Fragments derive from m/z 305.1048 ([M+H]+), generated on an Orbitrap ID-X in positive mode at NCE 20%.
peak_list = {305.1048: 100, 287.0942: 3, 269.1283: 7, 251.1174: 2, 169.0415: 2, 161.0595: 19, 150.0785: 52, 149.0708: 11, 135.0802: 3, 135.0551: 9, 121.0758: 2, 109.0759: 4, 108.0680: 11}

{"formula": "C16H17ClN2O2", "smiles": "Cc1cc(C)c(OCC(=O)Nc2cccc(C)n2)c(Cl)c1"}
